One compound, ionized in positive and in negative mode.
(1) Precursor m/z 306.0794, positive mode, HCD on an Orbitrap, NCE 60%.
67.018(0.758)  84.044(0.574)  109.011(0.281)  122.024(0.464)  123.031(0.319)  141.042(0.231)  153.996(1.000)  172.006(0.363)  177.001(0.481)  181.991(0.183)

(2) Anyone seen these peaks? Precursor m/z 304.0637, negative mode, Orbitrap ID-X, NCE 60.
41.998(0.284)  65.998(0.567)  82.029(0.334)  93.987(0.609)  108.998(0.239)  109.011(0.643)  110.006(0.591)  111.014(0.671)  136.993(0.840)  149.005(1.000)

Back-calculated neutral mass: 305.0721 from 306.0794 as [M+H]+; 305.0710 from 304.0637 as [M-H]-.
Give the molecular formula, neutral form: C15H15NO4S. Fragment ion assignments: from the [M-H]- precursor, 136.993 C6H3NOS-; 111.014 C5H5NS-; 110.006 C5H4NS-; 109.011 C6H5S-; 41.998 CNO-. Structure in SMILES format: CCOC(=O)c1c(C)[nH]c(=O)c(Sc2ccccc2)c1O.
